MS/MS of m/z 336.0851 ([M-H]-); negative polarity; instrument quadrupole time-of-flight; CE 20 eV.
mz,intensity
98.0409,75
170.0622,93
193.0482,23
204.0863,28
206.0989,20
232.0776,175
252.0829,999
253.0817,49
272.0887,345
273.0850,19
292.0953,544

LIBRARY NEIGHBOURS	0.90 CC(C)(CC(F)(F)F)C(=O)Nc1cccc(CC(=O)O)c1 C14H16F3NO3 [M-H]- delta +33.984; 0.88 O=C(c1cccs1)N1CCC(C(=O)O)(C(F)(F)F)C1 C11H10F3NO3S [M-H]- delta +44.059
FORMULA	C17H14F3NO3
PRECURSOR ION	C17H13F3NO3-
RDBE	10
SMILES	O=C(c1ccc2ccccc2c1)N1CCC(C(=O)O)(C(F)(F)F)C1
